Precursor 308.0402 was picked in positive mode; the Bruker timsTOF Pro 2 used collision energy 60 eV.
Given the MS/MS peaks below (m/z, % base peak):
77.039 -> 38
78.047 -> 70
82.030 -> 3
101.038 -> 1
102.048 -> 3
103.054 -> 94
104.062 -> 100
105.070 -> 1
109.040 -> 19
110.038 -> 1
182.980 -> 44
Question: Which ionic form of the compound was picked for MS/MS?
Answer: [M+H]+
Question: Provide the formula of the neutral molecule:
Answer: C13H14BrN3O
Question: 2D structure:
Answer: c1(C)cccc(CNC(=O)c2cnn(C)c2)c1Br
Question: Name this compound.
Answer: N-[(2-bromo-3-methylphenyl)methyl]-1-methyl-1H-pyrazole-4-carboxamide
